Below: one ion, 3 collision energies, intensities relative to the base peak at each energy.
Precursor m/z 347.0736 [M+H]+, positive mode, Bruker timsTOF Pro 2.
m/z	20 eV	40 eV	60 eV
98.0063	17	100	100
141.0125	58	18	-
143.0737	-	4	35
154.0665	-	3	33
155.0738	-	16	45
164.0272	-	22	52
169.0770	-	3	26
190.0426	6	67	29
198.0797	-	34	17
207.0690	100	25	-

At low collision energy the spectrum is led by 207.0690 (C11H12ClN2+); at high energy, 98.0063 (C4H4NS+) takes over.
Fragments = 207.0690 C11H12ClN2+; 164.0272 C7H6N3S+; 155.0738 C11H9N+; 154.0665 C11H8N+; 143.0737 C10H9N+; 141.0125 C5H5N2OS+; 98.0063 C4H4NS+
Formula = C16H15ClN4OS
Name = 9-chloro-N-[(1,3-thiazol-4-yl)methyl]-1H,2H,3H,4H-pyrazino[1,2-a]indole-2-carboxamide
Smiles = c1scnc1CNC(=O)N1CCn2c(cc3c(Cl)cccc32)C1
